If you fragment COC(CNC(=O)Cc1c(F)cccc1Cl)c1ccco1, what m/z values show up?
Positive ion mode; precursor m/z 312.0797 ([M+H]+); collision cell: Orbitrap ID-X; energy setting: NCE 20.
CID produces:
280.0536 33
143.0054 7
110.0595 100
